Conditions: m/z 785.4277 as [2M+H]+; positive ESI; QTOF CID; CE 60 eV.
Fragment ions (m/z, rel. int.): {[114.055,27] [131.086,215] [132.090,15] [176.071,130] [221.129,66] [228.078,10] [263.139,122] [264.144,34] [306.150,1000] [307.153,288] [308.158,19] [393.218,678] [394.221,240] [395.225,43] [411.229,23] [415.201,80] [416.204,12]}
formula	C24H28N2O3
groups	amide, benzene ring, morpholine
smiles	Cc1c(NC(=O)CC2CCCc3ccccc32)cccc1C(=O)N1CCOCC1
